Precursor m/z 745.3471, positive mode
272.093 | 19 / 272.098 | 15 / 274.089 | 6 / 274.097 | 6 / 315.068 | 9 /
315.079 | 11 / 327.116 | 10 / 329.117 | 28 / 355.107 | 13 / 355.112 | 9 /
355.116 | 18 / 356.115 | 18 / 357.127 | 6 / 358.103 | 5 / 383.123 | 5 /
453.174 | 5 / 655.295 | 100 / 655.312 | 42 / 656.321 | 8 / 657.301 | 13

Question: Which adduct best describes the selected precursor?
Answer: [2M+Na]+
Question: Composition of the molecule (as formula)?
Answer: C19H24FN3O3
Question: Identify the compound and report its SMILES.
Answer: N#Cc1c(F)cccc1N1CCN(C(=O)CCOC2CCOCC2)CC1
Question: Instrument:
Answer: Bruker timsTOF Pro 2
Question: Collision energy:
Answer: stepped 20/40/60 eV
Question: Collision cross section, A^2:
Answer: 280.7
